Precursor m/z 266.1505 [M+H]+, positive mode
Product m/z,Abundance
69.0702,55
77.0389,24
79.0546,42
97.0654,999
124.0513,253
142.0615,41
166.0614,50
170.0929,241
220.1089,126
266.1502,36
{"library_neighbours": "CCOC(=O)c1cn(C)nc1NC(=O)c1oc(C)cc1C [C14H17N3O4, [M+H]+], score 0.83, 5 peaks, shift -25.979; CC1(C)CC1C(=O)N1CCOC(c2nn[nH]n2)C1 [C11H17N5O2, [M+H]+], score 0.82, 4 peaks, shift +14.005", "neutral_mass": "265.1426", "formula": "C13H19N3O3", "fragments": "220.1089 C11H14N3O2+; 170.0929 C7H12N3O2+; 166.0614 C7H8N3O2+; 142.0615 C5H8N3O2+; 124.0513 C5H6N3O+; 97.0654 C6H9O+; 79.0546 C6H7+; 69.0702 C5H9+", "neutral_losses": "C2H6O (ethanol) to 220.1089", "smiles": "C(=O)(Nc1nn(C)cc1C(=O)OCC)C1CC1(C)C", "instrument": "Bruker timsTOF Pro 2", "collision_energy": "stepped 20/40/60 eV", "ccs": "163.7"}
